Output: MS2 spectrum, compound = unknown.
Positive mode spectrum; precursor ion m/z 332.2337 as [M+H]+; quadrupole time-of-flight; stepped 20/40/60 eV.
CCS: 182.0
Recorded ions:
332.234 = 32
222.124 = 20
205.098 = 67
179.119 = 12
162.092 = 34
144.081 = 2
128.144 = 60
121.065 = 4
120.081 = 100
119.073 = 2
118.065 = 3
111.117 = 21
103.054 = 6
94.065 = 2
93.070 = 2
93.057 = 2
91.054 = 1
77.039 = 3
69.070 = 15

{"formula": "C19H29N3O2", "smiles": "CC(=O)Nc1ccc(CCNC(=O)NC2CC(C)CC(C)C2)cc1"}
